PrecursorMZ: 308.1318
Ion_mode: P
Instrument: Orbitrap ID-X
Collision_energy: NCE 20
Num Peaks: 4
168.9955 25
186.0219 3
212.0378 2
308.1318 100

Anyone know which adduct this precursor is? [M+H]+. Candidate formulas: C6H17ClF3N9 (-0.8 ppm), C16H21NO3S (+1.0 ppm), C13H19F2NO5 (+4.5 ppm); 14 CHNOPSFCl formulas within 5 ppm. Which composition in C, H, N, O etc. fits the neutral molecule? C16H21NO3S. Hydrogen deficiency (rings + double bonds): 7. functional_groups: amide; pyrrolidine; thiophene. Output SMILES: C12CCCCC1N(C(=O)c1scc3c1OCCO3)C(C)C2.
